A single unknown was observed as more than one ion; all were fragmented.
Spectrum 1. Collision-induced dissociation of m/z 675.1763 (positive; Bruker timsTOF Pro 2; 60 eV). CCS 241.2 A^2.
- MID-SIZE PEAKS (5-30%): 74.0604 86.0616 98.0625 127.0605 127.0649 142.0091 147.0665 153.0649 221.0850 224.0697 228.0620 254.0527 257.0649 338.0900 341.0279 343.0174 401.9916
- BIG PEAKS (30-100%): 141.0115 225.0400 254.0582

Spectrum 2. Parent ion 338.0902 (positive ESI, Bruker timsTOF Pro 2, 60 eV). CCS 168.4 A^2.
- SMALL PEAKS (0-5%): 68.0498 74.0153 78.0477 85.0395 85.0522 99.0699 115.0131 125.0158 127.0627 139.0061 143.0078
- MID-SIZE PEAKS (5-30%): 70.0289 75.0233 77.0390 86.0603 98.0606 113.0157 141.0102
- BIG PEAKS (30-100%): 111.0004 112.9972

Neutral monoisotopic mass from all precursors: 337.0845 from 675.1763 as [2M+H]+, 337.0829 from 338.0902 as [M+H]+.
Deduce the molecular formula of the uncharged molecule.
C15H16ClN3O4
Annotated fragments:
from the [M+H]+ precursor, 141.0102 C7H6ClO+, 111.0004 C6H4Cl+, 98.0606 C5H8NO+, 77.0390 C6H5+, 75.0233 C6H3+
Identify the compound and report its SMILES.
Cc1nnc(C2COCCN2C(=O)COc2cccc(Cl)c2)o1
Identity:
2-(3-chlorophenoxy)-1-[3-(5-methyl-1,3,4-oxadiazol-2-yl)morpholin-4-yl]ethan-1-one
